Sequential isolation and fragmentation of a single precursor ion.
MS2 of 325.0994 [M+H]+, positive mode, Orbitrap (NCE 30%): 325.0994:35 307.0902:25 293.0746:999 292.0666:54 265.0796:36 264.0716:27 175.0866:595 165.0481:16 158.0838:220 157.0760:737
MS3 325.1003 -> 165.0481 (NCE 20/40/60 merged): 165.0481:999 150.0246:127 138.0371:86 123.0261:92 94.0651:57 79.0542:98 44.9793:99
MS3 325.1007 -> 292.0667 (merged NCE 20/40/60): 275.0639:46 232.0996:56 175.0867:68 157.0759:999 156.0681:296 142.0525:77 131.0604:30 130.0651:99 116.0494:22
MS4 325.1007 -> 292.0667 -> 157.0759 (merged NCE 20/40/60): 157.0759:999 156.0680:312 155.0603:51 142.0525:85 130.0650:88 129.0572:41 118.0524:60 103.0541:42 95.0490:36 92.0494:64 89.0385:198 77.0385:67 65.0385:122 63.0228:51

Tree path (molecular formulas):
C18H17N2O2S+ -(CH5O)-> C17H12N2OS+ -(C7H3OS)-> C10H9N2+
MolecularFormula:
C18H16N2O2S
What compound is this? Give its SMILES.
COC(=O)c1ccccc1SCc1nc2ccccc2nc1C
